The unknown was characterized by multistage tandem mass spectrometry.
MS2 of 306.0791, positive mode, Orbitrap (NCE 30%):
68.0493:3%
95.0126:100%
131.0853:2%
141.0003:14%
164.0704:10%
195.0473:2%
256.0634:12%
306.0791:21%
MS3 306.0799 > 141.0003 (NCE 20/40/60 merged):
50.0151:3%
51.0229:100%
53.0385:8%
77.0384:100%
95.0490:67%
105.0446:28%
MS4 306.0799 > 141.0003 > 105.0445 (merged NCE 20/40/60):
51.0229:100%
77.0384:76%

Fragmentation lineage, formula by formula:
C15H16NO4S+ -(C9H11NO2)-> C6H5O2S+
Precursor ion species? [M+H]+. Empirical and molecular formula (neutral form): C15H15NO4S. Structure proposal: C(=O)(c1ccco1)N1CCC(S(=O)(=O)c2ccccc2)C1.
